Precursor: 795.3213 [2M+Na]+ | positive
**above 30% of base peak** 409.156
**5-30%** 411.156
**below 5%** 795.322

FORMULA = C21H26N2O3S
INSTRUMENT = Bruker timsTOF Pro 2
COLLISION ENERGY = stepped 20/40/60 eV
CCS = 289.4
